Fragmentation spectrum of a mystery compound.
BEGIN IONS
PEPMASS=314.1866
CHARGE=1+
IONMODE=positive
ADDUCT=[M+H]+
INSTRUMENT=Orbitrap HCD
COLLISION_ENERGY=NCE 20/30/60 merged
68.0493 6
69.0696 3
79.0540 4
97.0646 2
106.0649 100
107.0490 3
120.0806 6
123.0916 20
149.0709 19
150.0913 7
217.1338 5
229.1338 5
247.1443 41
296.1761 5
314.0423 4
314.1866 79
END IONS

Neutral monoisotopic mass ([M+H]+): 314.1866 - 1.0073 = 313.1793 Da
Only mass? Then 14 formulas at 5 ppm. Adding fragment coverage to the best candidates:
C18H23N3O2 +0.9 ppm, 100%
C11H23N9S -1.2 ppm, 80%
C15H24FN3O3 -2.7 ppm, 78%
C13H24ClN7 +3.7 ppm, 66%
m/z 149.0709 is explained by C18H23N3O2 as C8H9N2O+; no subformula of C11H23N9S matches it.
We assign C18H23N3O2, which fits the MS/MS peaks best (+0.9 ppm; RDBE = 9).
Given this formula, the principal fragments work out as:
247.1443 C14H19N2O2+, loss of C4H5N
150.0913 C9H12NO+, loss of C9H12N2O
149.0709 C8H9N2O+, loss of C10H15NO
123.0916 C7H11N2+, loss of C11H13NO2
106.0649 C7H8N+, loss of C11H16N2O2
We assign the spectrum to EiM08-39196, formula C18H23N3O2, SMILES O=C(CC1(n2cccc2)CCOCC1)NCCc1ccccn1.
